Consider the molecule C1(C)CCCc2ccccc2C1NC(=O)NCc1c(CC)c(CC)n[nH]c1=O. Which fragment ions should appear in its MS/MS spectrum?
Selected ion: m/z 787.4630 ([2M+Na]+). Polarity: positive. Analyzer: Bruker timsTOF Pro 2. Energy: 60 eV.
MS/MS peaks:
405.2271 100
230.0911 8
204.1118 5
Ion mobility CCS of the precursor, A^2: 285.6
